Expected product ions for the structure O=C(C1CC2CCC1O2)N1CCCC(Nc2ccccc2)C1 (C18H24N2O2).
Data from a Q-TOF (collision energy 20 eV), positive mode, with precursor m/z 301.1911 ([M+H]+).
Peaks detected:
301.1917:100[C18H25N2O2+] 283.1810:3[C18H23N2O+] 208.1340:98[C12H18NO2+] 203.1187:3[C12H15N2O+] 177.1392:5[C11H17N2+] 125.0602:2[C7H9O2+] 84.0814:52[C5H10N+]
CCS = 171.7
